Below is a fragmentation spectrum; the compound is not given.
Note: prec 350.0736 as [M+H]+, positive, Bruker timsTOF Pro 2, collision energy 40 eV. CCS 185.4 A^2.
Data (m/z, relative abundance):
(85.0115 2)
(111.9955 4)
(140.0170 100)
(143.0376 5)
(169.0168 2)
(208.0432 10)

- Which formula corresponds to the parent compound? C16H16ClN3O2S
- Identify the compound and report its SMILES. c1nc(N(C)C(=O)c2sc(NC(=O)C3CC3)cc2C)ccc1Cl
